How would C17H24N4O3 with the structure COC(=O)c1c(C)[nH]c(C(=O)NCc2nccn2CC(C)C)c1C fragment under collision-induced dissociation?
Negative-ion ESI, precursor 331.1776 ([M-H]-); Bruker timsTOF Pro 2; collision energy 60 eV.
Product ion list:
ABUNDANT [above 30% of base peak]: 92.051	93.059	122.061	151.065
LESS ABUNDANT [5-30%]: 118.053	121.053	137.048	152.071
